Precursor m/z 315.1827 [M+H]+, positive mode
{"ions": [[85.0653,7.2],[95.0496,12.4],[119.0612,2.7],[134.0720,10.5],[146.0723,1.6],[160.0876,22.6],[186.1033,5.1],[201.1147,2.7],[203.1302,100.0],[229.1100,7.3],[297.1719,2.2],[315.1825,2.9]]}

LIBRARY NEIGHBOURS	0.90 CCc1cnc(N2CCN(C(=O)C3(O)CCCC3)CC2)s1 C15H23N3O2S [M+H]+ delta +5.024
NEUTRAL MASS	314.1743
CANDIDATE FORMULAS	C15H27N2O3P (-1.6 ppm), C9H24ClFN8O (+2.7 ppm), C8H24FN8O2P (+3.3 ppm), C17H22N4O2 (+3.7 ppm), C17H30OS2 (+5.1 ppm); 26 CHNOPSFCl formulas within 10 ppm
FORMULA	C17H22N4O2
FRAGMENTS	229.1100 C12H13N4O+; 203.1302 C11H15N4+; 160.0876 C9H10N3+; 134.0720 C7H8N3+; 95.0496 C6H7O+
GROUPS	amide, alcohol, benzene ring, piperazine, imidazole
SMILES	O=C(N1CCN(c2nc3ccccc3[nH]2)CC1)C1(O)CCCC1
INSTRUMENT	Bruker timsTOF Pro 2
COLLISION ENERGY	40 eV
CCS	175.1
